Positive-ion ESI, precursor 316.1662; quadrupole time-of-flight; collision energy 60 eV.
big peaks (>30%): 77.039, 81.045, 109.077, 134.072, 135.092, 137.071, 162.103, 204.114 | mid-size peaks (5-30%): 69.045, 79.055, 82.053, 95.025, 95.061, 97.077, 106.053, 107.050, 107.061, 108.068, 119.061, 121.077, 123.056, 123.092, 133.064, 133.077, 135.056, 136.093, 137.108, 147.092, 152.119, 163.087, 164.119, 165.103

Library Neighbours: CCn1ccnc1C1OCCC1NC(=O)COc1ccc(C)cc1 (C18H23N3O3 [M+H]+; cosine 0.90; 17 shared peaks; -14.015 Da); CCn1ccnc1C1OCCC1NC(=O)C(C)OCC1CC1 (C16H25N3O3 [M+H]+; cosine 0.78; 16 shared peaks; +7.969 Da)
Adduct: [M+H]+
Neutral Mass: 315.1583
Candidate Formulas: C10H21N9OS (-0.2 ppm), C14H22FN3O4 (-1.6 ppm), C17H21N3O3 (+2.0 ppm), C15H26NO4P (-3.2 ppm), C14H25ClF3NO (+4.0 ppm); 34 CHNOPSFCl formulas within 10 ppm
Formula: C17H21N3O3
Groups: amide, benzene ring, imidazole
Name: N-[(2S,3S)-2-(1-ethyl-1H-imidazol-2-yl)oxolan-3-yl]-2-phenoxyacetamide
Smiles: CCn1ccnc1C1OCCC1NC(=O)COc1ccccc1
